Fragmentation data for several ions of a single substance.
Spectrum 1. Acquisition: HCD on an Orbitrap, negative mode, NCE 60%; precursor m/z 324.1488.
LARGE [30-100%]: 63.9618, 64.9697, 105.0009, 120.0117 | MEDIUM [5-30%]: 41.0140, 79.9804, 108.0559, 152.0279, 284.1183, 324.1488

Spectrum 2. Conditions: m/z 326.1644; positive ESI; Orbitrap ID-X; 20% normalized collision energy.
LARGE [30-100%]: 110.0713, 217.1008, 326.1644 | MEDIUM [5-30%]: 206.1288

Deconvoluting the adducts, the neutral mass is 325.1561 from 324.1488 as [M-H]-; 325.1571 from 326.1644 as [M+H]+.
- Give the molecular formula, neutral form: C14H23N5O2S
- Exercise: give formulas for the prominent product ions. from the [M+H]+ precursor, 217.1008 C9H17N2O2S+, 110.0713 C5H8N3+
- Structural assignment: O=S(=O)(NC1CCCN(Cc2nnc3n2CCC3)C1)C1CC1
